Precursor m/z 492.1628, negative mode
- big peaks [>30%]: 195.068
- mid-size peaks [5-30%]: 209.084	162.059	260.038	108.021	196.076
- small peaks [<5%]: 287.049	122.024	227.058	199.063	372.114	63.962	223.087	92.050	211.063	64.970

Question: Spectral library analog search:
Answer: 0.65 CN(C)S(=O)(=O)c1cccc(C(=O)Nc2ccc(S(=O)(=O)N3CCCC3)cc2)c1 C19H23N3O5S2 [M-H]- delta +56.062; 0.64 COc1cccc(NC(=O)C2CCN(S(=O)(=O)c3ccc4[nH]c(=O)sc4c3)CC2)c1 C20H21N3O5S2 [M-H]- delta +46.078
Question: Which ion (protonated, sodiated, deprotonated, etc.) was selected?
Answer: [M-H]-
Question: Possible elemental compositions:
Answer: C23H31N3O5S2 (-0.9 ppm), C16H34ClFN5O5PS (+2.0 ppm), C22H29FN5O3PS (-2.4 ppm), C18H32ClF3N3O5P (-3.9 ppm), C20H29F6NO4S (-4.2 ppm); 152 CHNOPSFCl formulas within 5 ppm
Question: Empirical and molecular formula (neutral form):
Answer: C23H31N3O5S2
Question: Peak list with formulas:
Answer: 287.049 C14H11N2O3S-
Question: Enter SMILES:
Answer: CCN(CC)S(=O)(=O)c1ccc(NC(=O)c2cccc(S(=O)(=O)N3CCC(C)CC3)c2)cc1
Question: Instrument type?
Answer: Orbitrap ID-X
Question: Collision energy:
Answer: NCE 60
